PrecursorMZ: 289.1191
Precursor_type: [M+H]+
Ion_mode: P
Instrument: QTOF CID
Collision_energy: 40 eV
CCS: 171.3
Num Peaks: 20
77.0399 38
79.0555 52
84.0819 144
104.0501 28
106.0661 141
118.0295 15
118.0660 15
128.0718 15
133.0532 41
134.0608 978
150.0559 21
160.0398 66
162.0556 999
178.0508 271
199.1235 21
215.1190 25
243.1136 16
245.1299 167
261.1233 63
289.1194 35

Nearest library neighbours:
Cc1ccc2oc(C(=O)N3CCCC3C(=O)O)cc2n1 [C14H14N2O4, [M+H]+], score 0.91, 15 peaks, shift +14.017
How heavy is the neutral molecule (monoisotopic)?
288.1110
Suggest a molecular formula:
C15H16N2O4
Assign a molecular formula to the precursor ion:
C15H17N2O4+
Major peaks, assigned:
261.1233 C14H17N2O3+; 245.1299 C14H17N2O2+; 162.0556 C9H8NO2+; 160.0398 C9H6NO2+; 134.0608 C8H8NO+; 106.0661 C7H8N+; 84.0819 C5H10N+; 79.0555 C6H7+
Give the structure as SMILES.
Cc1ccc2oc(C(=O)N3CCCCC3C(=O)O)cc2n1
